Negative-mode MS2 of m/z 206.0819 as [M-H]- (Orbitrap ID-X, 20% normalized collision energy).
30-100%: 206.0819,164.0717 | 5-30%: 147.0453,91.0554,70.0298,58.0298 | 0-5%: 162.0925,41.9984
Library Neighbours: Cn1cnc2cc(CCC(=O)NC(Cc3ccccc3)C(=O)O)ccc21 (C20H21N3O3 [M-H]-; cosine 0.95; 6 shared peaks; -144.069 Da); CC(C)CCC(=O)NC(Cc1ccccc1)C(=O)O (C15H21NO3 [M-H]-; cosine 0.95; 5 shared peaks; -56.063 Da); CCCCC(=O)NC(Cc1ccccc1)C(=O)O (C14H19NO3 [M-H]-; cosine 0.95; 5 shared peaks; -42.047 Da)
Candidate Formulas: C11H13NO3 (-1.8 ppm), C6H14ClN5O (+2.4 ppm), C5H14N5O2P (+3.2 ppm); 4 CHNOPSFCl formulas within 5 ppm
Formula: C11H13NO3
Np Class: Amino acids and Peptides / Small peptides
Groups: carboxylic acid; amide; benzene ring
Smiles: c1(CC(NC(C)=O)C(=O)O)ccccc1
Name: N-Acetyl-DL-phenylalanine
